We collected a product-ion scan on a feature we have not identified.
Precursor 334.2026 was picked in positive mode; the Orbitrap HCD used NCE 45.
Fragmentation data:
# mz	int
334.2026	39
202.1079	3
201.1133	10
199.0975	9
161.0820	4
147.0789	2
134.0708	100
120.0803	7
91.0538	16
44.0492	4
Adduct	[M+H]+
Formula	C20H23N5
Smiles	Cc1cc2ncnc(N3CC4CN(Cc5ccccc5)CC4C3)c2[nH]1
Name	2-benzyl-5-{6-methyl-5H-pyrrolo[3,2-d]pyrimidin-4-yl}-octahydropyrrolo[3,4-c]pyrrole
